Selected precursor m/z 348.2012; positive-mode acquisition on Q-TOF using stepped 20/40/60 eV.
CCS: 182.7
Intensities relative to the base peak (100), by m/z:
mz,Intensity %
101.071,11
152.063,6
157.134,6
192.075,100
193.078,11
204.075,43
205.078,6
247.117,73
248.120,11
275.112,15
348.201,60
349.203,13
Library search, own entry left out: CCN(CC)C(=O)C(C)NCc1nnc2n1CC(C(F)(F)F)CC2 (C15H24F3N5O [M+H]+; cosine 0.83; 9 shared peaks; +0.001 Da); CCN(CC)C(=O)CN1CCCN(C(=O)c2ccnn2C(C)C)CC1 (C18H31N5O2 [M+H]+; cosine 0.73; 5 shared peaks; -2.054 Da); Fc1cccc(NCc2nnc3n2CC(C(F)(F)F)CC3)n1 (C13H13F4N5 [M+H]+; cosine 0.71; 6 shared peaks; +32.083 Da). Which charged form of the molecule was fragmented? [M+H]+. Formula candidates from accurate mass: C15H24F3N5O (+1.8 ppm), C11H26N9O2P (-2.3 ppm), C12H25N7O5 (+6.4 ppm), C15H30ClN5S (+8.3 ppm); 25 CHNOPSFCl formulas within 10 ppm. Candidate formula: C15H24F3N5O. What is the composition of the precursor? C15H25F3N5O+. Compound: N-tert-butyl-2-({[6-(trifluoromethyl)-5H,6H,7H,8H-[1,2,4]triazolo[4,3-a]pyridin-3-yl]methyl}amino)propanamide. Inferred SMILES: CC(NCc1nnc2n1CC(C(F)(F)F)CC2)C(=O)NC(C)(C)C.
